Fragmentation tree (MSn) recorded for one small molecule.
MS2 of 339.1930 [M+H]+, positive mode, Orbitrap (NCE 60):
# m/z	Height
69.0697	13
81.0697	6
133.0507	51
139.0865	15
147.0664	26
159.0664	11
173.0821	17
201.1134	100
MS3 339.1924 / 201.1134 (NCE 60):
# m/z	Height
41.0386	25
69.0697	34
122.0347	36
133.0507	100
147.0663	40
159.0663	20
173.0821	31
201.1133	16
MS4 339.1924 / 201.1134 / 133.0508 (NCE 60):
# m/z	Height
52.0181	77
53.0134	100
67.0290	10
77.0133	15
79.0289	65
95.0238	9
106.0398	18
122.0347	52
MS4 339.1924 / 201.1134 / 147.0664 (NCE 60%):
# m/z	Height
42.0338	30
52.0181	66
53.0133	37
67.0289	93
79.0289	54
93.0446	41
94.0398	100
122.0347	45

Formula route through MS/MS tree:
C18H23N6O+, minus C7H10N2O gives C11H13N4+, minus C5H8 gives C6H5N4+
C18H23N6O+, minus C7H10N2O gives C11H13N4+, minus C4H6 gives C7H7N4+
What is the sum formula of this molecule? C18H22N6O
Resolved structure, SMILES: Cc1nc(C)c(C)c(OCC2CCN(c3nccc(C#N)n3)CC2)n1
